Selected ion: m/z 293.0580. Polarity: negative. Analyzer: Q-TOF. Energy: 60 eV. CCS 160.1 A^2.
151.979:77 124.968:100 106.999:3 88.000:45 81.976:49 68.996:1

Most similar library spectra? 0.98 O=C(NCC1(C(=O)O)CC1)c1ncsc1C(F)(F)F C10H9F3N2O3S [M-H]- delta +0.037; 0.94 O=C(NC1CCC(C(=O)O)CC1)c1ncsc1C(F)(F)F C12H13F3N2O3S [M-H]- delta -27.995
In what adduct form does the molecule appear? [M-H]-
Determine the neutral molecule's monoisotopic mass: 294.0650
Which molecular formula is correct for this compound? C11H13F3N2O2S
Fragment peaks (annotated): 151.979 C4HF3NS-; 81.976 C3NS-
Single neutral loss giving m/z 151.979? C7H11NO2
Assigned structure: O=C(NCC1(O)CCCC1)c1ncsc1C(F)(F)F
